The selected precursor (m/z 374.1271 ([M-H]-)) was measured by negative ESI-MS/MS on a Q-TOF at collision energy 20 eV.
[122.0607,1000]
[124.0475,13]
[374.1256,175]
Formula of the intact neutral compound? C19H22ClN3O3. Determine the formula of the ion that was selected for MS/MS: C19H21ClN3O3-. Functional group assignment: amide; aniline nitrogen; benzene ring; morpholine; aryl chloride. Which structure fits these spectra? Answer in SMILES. O=C(NCC1CN(c2ccc(Cl)cc2)CCO1)c1onc2c1CCCC2.
